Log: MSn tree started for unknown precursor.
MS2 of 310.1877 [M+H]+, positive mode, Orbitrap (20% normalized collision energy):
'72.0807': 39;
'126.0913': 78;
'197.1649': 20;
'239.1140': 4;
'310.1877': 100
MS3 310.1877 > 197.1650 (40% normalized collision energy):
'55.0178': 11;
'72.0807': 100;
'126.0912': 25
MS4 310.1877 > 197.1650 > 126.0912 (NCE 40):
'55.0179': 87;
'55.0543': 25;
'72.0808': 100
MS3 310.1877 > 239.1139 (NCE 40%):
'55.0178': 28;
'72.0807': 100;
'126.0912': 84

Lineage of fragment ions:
C14H24N5O3+ -(C3H3N3O2)-> C11H21N2O+ -(C4H9N)-> C7H12NO+
C14H24N5O3+ -(C4H9N)-> C10H15N4O3+
- Which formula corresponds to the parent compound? C14H23N5O3
- Structure, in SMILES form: CC(C)(CNC(=O)CCn1cc([N+](=O)[O-])cn1)N1CCCC1
